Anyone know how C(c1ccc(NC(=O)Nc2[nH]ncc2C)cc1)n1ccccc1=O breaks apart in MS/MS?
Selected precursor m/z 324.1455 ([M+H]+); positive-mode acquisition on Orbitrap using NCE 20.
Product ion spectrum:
high [30-100%]: 106.0647 [C7H8N+] / 229.1084 [C12H13N4O+]
mid [5-30%]: 124.0502 [C5H6N3O+]
